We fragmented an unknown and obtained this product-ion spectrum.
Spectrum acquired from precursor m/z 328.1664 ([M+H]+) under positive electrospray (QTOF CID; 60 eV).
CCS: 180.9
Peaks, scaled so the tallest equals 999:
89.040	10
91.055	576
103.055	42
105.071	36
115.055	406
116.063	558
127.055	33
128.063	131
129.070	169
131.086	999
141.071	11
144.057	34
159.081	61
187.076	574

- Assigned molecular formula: C18H21N3O3
- SMILES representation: Cc1noc(C(C)(C)NC(=O)c2oc3c(C)ccc(C)c3c2C)n1
